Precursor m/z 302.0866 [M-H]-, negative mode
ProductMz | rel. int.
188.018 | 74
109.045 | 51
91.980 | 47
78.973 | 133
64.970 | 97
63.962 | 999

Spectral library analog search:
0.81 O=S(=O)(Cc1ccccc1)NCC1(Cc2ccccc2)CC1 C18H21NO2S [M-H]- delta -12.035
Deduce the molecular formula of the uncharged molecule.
C13H18FNO4S
Assign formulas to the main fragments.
188.018 C10H6NOS-; 64.970 HO2S-; 63.962 O2S-
Loss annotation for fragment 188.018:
C3H11FO3
Putative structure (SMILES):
O=S(=O)(Cc1cccc(F)c1)NCC1(O)CCOCC1
Which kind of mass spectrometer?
Orbitrap ID-X
Which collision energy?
NCE 60%
